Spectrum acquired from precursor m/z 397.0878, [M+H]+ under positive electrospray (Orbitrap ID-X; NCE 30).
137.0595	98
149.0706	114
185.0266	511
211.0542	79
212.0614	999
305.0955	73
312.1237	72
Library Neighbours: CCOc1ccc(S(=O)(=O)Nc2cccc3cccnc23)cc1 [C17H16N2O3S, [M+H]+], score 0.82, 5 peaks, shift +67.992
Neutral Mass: 396.0814
Candidate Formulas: C18H13FN6O2S (+0.1 ppm), C17H20N2O5S2 (-2.1 ppm), C11H17ClF4N4O5 (-4.6 ppm); 104 CHNOPSFCl formulas within 5 ppm
Formula: C17H20N2O5S2
Smiles: CCOc1ccc(S(=O)(=O)Nc2cccc(N3CCCS3(=O)=O)c2)cc1
